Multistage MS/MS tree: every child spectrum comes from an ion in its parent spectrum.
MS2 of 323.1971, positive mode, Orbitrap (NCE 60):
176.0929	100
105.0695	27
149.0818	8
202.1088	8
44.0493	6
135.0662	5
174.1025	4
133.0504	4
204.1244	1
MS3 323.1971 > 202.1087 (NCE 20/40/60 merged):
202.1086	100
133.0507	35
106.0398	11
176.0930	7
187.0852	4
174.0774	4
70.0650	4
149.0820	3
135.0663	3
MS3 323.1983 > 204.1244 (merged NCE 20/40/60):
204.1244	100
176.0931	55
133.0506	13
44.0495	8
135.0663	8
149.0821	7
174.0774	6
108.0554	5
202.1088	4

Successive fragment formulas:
C18H23N6+ -(C8H11N)-> C10H12N5+
C18H23N6+ -(C8H9N)-> C10H14N5+
{"adduct": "[M+H]+", "formula": "C18H22N6", "smiles": "Cn1cnc2c(N3CCN(CCc4ccccc4)CC3)ncnc21"}
